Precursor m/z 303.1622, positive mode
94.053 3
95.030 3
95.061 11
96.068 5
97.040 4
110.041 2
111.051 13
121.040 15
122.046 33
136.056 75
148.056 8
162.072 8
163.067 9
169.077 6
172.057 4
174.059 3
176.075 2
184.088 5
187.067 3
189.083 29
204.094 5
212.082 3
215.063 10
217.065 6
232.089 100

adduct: [M+H]+
formula: C16H19FN4O
fragments: 232.089 C12H11FN3O+, 189.083 C11H10FN2+, 122.046 C6H6N2O+
smiles: C=C(C)CNC(=O)Nc1c(C)nn(-c2ccccc2F)c1C
name: 1-[1-(2-fluorophenyl)-3,5-dimethyl-1H-pyrazol-4-yl]-3-(2-methylprop-2-en-1-yl)urea
instrument: Bruker timsTOF Pro 2
collision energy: 40 eV
ccs: 174.4
